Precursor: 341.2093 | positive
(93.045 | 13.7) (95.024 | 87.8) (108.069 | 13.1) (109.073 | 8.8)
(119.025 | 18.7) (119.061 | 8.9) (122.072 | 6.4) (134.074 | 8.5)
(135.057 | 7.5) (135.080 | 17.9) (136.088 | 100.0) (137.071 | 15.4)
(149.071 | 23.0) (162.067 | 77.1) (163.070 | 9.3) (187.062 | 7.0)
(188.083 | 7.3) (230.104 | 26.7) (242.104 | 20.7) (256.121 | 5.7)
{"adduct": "[M+H]+", "candidate_formulas": "C18H24N6O (+2.5 ppm), C10H28N8O3S (+4.5 ppm), C20H33ClS (+8.4 ppm); 33 CHNOPSFCl formulas within 10 ppm", "formula": "C18H24N6O", "fragments": "162.067 C8H8N3O+; 136.088 C7H10N3+; 95.024 C4H3N2O+", "smiles": "CN1CCN(c2ccc(NC(=O)c3cnn(CC4CC4)c3)cn2)CC1", "instrument": "Bruker timsTOF Pro 2", "collision_energy": "60 eV", "ccs": "195.7"}
